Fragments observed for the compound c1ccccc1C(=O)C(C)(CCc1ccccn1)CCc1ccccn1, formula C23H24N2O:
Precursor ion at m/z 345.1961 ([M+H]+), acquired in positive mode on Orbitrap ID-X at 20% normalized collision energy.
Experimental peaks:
240.1388,100
345.1971,95
106.0649,57
327.1859,5
212.1073,3
